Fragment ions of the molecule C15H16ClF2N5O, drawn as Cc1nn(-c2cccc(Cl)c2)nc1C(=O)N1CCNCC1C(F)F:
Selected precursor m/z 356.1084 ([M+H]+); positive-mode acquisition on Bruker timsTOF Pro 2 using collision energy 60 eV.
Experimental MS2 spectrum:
+++ over 30%: m/z 151.0061 110.9999 220.0275 98.9999 123.9954
++ 5 to 30%: m/z 115.0294 122.9998 116.0361 137.0156 139.0060 102.0465 101.0392
